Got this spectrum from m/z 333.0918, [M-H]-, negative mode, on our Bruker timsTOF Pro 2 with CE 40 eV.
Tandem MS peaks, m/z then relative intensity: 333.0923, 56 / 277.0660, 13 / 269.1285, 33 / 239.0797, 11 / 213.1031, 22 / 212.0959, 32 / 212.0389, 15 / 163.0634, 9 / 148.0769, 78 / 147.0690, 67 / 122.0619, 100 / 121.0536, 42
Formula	C16H18N2O4S
Smiles	CCC(=O)Nc1ccc(S(=O)(=O)Nc2ccc(C)c(O)c2)cc1
